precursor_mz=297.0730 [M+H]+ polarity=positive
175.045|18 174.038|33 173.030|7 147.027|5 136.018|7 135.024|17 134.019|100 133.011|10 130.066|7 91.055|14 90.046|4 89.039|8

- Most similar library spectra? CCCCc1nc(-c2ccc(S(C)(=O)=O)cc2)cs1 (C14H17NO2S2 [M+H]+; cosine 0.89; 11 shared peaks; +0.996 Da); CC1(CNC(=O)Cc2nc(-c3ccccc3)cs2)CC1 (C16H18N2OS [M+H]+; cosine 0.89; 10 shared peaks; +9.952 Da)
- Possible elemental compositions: C13H16N2O2S2 (+1.4 ppm), C10H14F6OS (-4.2 ppm), C8H17ClN6S2 (+4.3 ppm), C12H12N2O7 (+4.3 ppm); 59 CHNOPSFCl formulas within 10 ppm
- Anyone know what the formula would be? C13H16N2O2S2
- SMILES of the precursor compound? CC(C)Cc1nc(-c2ccc(S(N)(=O)=O)cc2)cs1
- MS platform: Bruker timsTOF Pro 2
- Collision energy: 60 eV
- Collision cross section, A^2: 173.5
